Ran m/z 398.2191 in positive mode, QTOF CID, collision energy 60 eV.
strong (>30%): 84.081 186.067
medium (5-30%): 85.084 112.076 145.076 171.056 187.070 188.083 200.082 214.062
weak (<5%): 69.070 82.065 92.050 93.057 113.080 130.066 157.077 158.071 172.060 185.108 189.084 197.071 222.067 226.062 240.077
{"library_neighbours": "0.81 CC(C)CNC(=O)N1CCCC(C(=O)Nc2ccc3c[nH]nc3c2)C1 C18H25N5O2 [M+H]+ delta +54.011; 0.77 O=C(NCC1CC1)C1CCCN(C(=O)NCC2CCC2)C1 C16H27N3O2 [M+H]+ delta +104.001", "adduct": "[M+H]+", "neutral_mass": "397.2114", "candidate_formulas": "C21H27N5O3 (+1.1 ppm), C21H35NO2S2 (+2.3 ppm), C14H32FN7OS2 (+6.2 ppm); 53 CHNOPSFCl formulas within 10 ppm", "formula": "C21H27N5O3", "smiles": "N(CC(C)C)C(=O)N1CCCC(C(=O)Nc2ccc(Oc3ncccn3)cc2)C1"}
